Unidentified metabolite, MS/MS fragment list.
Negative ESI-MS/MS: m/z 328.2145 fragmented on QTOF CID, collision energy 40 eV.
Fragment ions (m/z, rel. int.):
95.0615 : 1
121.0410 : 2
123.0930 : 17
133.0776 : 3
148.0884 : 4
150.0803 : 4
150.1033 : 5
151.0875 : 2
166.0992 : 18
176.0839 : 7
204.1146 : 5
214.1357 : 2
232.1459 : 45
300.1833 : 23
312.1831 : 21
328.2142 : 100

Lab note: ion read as [M-H]-, so M = 328.2145 + 1.0073 = 329.2218 Da.
Accurate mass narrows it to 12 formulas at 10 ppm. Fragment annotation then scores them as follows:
C10H29ClFN9 -0.2 ppm, 78%
C18H27N5O +0.7 ppm, 100%
C15H28FN5O2 -2.8 ppm, 67%
C13H27F4N5 +4.6 ppm, 59%
Formula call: C18H27N5O | +0.7 ppm | RDBE 8
Interpretation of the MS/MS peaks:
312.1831 C17H22N5O-, loss of CH4
300.1833 C16H22N5O-, loss of ethylene (C2H4)
232.1459 C13H18N3O-, loss of C5H8N2
166.0992 C8H12N3O-, loss of C10H14N2
123.0930 C7H11N2-, loss of C11H15N3O
Which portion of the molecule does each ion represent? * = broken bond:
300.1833 *n1ccnc1C1CCCCN1C(=O)c1cc(C(C)(C)C)n[nH]1
232.1459 *C1CCCCN1C(=O)c1cc(C(C)(C)C)n[nH]1
166.0992 *N(*)C(=O)c1cc(C(C)(C)C)n[nH]1
123.0930 *c1cc(C(C)(C)C)n[nH]1
Compound: CCn1ccnc1C1CCCCN1C(=O)c1cc(C(C)(C)C)n[nH]1; Formula: C18H27N5O
